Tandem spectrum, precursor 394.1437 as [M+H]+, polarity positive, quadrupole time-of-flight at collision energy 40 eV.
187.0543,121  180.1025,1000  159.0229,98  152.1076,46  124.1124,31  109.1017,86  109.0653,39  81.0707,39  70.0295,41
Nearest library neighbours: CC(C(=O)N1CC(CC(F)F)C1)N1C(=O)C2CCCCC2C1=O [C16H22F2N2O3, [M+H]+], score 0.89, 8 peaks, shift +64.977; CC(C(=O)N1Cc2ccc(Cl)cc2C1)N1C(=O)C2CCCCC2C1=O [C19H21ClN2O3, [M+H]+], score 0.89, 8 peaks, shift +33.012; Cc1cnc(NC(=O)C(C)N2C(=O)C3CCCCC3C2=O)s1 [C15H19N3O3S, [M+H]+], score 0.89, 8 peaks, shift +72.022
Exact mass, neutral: 393.1358
Formula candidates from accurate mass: C18H23N3O5S (+1.5 ppm), C12H25F2N3O7S (-4.3 ppm), C21H17F2N5O (-9.4 ppm); 129 CHNOPSFCl formulas within 10 ppm
What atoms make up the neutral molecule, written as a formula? C18H23N3O5S
Any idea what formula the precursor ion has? C18H24N3O5S+
Name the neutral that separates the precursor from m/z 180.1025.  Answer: C8H10N2O3S
Annotated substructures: ester; amide; imide; thiazole
Structure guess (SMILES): c1(C)nc(NC(=O)C(C)N2C(=O)C3CCCCC3C2=O)sc1C(=O)OCC
Library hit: ethyl 2-[2-(1,3-dioxo-octahydro-1H-isoindol-2-yl)propanamido]-4-methyl-1,3-thiazole-5-carboxylate
